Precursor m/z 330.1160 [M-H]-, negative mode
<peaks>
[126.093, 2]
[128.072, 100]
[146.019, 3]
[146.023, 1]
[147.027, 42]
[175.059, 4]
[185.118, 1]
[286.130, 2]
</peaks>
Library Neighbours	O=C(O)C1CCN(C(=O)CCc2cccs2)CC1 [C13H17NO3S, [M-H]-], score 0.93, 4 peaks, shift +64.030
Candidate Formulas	C11H18FN7O2S (+1.8 ppm), C18H21NO3S (-2.8 ppm), C8H17ClF3N9 (-4.5 ppm), C13H27ClFNOS2 (+7.9 ppm), C8H20Cl2FN9 (+9.1 ppm); 57 CHNOPSFCl formulas within 10 ppm
Formula	C18H21NO3S
Precursor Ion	C18H20NO3S-
Name	1-[4-(1-benzothiophen-3-yl)butanoyl]piperidine-4-carboxylic acid
Smiles	O=C(O)C1CCN(C(=O)CCCc2csc3ccccc23)CC1
Instrument	Bruker timsTOF Pro 2
Collision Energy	40 eV
Ccs	185.7
